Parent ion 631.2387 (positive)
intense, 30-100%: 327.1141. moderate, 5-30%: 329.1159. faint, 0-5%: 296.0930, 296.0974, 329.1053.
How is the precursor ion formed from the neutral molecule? [2M+Na]+. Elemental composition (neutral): C16H20N2O2S. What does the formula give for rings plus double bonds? 8. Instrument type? Bruker timsTOF Pro 2. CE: stepped 20/40/60 eV. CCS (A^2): 249.5.
